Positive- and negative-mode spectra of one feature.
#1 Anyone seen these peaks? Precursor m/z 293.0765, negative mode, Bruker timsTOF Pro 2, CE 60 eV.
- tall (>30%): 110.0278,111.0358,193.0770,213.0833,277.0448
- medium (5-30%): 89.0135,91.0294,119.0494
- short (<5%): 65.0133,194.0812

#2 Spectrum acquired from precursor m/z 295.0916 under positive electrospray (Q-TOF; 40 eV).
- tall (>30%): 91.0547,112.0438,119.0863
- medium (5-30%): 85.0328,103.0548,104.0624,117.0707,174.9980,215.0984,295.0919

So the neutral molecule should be 294.0838 from 293.0765 as [M-H]-, 294.0843 from 295.0916 as [M+H]+.
Formula: C14H15FN2O2S
Fragments: from the [M-H]- precursor, 277.0448 C13H10FN2O2S-, 111.0358 C5H4FN2-, 91.0294 C5H3N2-, 89.0135 C5HN2-
Smiles: CC(C)c1cccc(S(=O)(=O)Nc2ccncc2F)c1
